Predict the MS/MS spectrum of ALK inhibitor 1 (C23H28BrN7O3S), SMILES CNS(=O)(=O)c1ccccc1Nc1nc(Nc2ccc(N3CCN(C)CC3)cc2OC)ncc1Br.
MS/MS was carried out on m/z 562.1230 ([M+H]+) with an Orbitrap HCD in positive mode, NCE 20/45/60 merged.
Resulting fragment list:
mass:191.1182 intensity:100; mass:70.0649 intensity:89; mass:71.0728 intensity:49; mass:562.1209 intensity:43; mass:136.0758 intensity:38; mass:206.1419 intensity:32; mass:162.0915 intensity:25; mass:58.0650 intensity:24; mass:149.0836 intensity:24; mass:56.0494 intensity:15; mass:314.1048 intensity:10; mass:148.0758 intensity:9; mass:286.1096 intensity:9; mass:467.1202 intensity:9; mass:72.0806 intensity:9; mass:452.1781 intensity:8; mass:302.1047 intensity:8; mass:357.1834 intensity:7; mass:97.0759 intensity:7; mass:205.1340 intensity:6
